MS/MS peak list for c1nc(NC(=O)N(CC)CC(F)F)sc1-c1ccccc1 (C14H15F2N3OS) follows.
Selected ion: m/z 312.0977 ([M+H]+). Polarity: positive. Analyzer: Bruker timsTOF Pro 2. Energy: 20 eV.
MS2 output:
No.	mass	intensity	label
1	108.0259	3	C3H4F2NO+
2	110.0780	10	C4H10F2N+
3	136.0572	4	C5H8F2NO+
4	203.0281	100	C10H7N2OS+
5	312.0980	28	C14H16F2N3OS+
